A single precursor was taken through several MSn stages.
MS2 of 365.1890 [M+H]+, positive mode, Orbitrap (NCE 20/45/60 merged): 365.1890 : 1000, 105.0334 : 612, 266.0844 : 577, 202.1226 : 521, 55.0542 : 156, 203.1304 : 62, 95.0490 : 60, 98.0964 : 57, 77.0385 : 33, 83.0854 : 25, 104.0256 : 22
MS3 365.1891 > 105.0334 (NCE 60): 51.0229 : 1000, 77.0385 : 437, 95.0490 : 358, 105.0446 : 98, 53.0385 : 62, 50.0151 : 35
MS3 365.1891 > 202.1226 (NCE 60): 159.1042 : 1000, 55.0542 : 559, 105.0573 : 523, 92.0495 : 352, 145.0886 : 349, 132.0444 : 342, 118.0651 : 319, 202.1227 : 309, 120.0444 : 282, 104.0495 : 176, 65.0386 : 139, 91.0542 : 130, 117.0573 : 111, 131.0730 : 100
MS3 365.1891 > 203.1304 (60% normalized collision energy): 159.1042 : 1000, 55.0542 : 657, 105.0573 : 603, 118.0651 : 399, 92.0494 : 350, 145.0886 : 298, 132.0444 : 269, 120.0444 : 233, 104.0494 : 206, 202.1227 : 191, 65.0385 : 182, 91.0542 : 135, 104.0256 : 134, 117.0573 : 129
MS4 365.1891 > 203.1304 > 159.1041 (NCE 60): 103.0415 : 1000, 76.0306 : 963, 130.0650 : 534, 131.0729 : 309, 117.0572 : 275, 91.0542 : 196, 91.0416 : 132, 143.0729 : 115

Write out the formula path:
C19H29N2O3S+ -(C12H24N2O2S)-> C7H5O+
C19H29N2O3S+ -(C6H13NO2S)-> C13H16NO+
C19H29N2O3S+ -(C6H12NO2S)-> C13H17NO+ -(C2H4O)-> C11H13N+
{"formula": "C19H28N2O3S", "class": "Benzenoids > Benzene and substituted derivatives > Benzoyl derivatives", "smiles": "CC1CCCCN1C(=O)c1ccc(S(=O)(=O)N2CCCCC2C)cc1"}
